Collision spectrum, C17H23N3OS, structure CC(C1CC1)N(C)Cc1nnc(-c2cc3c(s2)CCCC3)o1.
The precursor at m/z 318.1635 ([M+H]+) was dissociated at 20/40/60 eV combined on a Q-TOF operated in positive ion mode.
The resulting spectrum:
30-100%: 165.0379,207.0596 [C10H11N2OS+],250.1017 [C12H16N3OS+],275.1224 [C15H19N2OS+]. 5-30%: 112.1131 [C7H14N+],219.0597 [C11H11N2OS+],318.1645 [C17H24N3OS+]. 0-5%: 164.0540.
